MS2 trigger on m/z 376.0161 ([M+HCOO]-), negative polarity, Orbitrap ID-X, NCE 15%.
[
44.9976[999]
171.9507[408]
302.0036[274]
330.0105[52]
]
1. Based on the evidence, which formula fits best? C12H10BrN7
2. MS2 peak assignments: 330.0105 C12H9BrN7-
3. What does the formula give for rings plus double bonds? 11
4. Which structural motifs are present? pyridine; pyrimidine; aryl bromide
5. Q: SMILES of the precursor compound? Brc1cnc(NCc2cn(-c3ccncc3)nn2)nc1
